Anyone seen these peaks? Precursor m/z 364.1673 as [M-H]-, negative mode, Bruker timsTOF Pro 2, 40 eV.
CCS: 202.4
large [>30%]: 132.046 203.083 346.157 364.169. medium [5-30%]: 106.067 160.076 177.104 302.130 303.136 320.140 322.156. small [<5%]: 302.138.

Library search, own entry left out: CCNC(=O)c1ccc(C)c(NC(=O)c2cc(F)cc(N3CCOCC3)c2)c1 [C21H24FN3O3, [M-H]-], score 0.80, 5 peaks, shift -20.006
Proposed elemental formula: C21H23N3O3
Top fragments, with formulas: 346.157 C21H20N3O2-; 322.156 C19H20N3O2-; 320.140 C19H18N3O2-; 302.130 C19H16N3O-; 203.083 C11H11N2O2-; 177.104 C10H13N2O-; 160.076 C10H10NO-; 132.046 C8H6NO-
Neutral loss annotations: H2O (water) to 346.157; C2H2O (ketene) to 322.156
Proposed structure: CCNC(=O)c1ccc(C)c(NC(=O)c2ccc3c(c2)CCN3C(C)=O)c1
Compound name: 1-acetyl-N-[5-(ethylcarbamoyl)-2-methylphenyl]-2,3-dihydro-1H-indole-5-carboxamide
